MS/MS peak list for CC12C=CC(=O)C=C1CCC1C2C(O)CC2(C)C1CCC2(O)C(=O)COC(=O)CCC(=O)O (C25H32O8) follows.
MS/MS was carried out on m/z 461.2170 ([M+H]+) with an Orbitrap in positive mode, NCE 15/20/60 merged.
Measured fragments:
> 30 %:
101.0229 [C4H5O3+], 121.0644 [C8H9O+], 147.0800 [C10H11O+], 171.0801 [C12H11O+], 279.1739 [C20H23O+], 289.1583 [C21H21O+], 307.1689 [C21H23O2+], 325.1792 [C21H25O3+]
5–30 %:
55.0176 [C3H3O+], 73.0280 [C3H5O2+], 91.0539 [C7H7+], 93.0694 [C7H9+], 119.0852 [C9H11+], 173.0959 [C12H13O+], 201.0544 [C12H9O3+], 223.1116 [C16H15O+], 237.1269 [C17H17O+], 239.1423 [C17H19O+], 265.1582 [C19H21O+], 443.2050 [C25H31O7+]
